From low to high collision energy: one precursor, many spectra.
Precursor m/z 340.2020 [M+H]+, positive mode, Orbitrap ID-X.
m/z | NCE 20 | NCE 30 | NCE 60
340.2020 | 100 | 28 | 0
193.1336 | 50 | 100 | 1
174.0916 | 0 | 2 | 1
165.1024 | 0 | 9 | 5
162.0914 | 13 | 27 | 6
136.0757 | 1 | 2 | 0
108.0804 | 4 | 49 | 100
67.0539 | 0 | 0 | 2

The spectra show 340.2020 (C20H26N3O2+) as the strongest signal at low energy, with 108.0804 (C7H10N+) taking its place at high energy.
- What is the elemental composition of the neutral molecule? C20H25N3O2
- Suggested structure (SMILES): COc1ccc2c(ccn2CCCNC(=O)Cn2c(C)ccc2C)c1
